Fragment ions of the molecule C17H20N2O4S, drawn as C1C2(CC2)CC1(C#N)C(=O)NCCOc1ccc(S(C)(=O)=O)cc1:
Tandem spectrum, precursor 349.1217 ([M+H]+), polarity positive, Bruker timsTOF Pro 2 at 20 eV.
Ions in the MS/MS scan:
106.066 / 26% | 107.050 / 22% | 133.076 / 20% | 134.061 / 100% | 177.103 / 94% | 216.069 / 41% |
242.049 / 19% | 349.123 / 85%
CCS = 177.2
